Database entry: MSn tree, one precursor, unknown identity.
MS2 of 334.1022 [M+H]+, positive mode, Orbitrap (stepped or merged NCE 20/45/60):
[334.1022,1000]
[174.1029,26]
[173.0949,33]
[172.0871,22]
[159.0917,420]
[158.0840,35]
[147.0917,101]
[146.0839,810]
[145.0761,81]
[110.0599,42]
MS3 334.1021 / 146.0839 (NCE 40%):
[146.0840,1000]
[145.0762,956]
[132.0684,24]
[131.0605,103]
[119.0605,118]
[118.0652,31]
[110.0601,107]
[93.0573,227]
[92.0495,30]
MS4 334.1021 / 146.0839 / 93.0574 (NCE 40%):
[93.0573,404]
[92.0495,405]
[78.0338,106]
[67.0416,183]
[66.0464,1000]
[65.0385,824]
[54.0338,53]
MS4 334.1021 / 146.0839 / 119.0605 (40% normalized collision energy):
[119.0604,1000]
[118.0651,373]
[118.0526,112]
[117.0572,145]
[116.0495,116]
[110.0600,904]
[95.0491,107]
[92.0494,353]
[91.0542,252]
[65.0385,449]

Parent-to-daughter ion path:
C16H17FN3O2S+, minus C7H7FNO2S gives C9H10N2+, minus C3H3N gives C6H7N+
C16H17FN3O2S+, minus C7H7FNO2S gives C9H10N2+, minus C2H3 gives C7H7N2+
Question: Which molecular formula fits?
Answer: C16H16FN3O2S
Question: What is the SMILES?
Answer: Cc1ccn2cc(CCNS(=O)(=O)c3ccc(F)cc3)nc2c1
